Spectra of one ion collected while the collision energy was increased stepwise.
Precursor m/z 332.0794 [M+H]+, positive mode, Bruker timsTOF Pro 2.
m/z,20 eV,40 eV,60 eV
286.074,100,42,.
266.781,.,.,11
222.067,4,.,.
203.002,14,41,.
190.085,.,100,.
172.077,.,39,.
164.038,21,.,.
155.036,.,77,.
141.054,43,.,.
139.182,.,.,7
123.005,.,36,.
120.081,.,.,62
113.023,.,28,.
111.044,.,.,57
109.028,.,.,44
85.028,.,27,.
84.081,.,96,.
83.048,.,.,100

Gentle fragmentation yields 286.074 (C12H16NO5S+) as the main ion, while stronger fragmentation makes 83.048 (C5H7O+) the main ion.
Give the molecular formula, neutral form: C13H17NO7S
What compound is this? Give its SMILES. COC(=O)c1cc(S(=O)(=O)N2CCCCC2C(=O)O)oc1C
